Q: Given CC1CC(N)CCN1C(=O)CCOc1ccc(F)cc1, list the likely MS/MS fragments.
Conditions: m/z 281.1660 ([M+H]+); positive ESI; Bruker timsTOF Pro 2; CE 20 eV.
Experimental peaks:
Strong [above 30% of base peak]	98.0970 [C6H12N+], 281.1664 [C15H22FN2O2+]
Medium [5-30%]	115.1234 [C6H15N2+], 167.0509 [C9H8FO2+], 169.1340 [C9H17N2O+], 264.1397 [C15H19FNO2+]
Weak [below 5%]	125.0401 [C7H6FO+], 152.1073 [C9H14NO+]
Ion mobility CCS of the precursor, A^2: 168.4
